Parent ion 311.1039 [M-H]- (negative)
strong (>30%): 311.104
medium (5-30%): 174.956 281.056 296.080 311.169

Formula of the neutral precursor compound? C17H16N2O4. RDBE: 11. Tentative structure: COc1ccc(-c2nc3ccc(NC(C)=O)cc3o2)cc1OC. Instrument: Orbitrap ID-X. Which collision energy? NCE 20.
